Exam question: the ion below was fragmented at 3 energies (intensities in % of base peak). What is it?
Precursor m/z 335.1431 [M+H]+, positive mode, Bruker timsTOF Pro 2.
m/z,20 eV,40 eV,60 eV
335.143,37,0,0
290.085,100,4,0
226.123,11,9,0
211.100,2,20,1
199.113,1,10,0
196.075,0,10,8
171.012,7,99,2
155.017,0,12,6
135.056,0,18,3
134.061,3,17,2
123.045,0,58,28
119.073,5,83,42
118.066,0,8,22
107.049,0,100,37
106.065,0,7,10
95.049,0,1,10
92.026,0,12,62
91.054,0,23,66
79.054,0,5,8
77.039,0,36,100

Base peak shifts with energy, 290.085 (C15H16NO3S+) first, then 77.039 (C6H5+) at the top of the ramp.
Interpreted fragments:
290.085 C15H16NO3S+, 171.012 C7H7O3S+, 155.017 C7H7O2S+, 119.073 C8H9N+, 118.066 C8H8N+, 107.049 C7H7O+, 106.065 C7H8N+, 95.049 C6H7O+
Q: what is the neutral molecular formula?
C17H22N2O3S
Propose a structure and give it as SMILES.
COc1ccc(S(=O)(=O)Nc2cc(CN(C)C)ccc2C)cc1
